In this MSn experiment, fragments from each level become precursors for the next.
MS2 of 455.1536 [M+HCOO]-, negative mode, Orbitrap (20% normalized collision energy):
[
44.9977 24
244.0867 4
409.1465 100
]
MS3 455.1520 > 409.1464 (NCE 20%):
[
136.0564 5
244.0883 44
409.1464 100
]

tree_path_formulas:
C23H21F2N4O4- -(CH2O2)-> C22H19F2N4O2-
- Chemical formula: C22H20F2N4O2
- Identify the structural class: Organoheterocyclic compounds > Diazines > Pyrimidines and pyrimidine derivatives
- Which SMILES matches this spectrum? C(NC(=O)c1cc(C(=O)NCc2ccc(F)c(C)c2)ncn1)c1ccc(F)c(C)c1
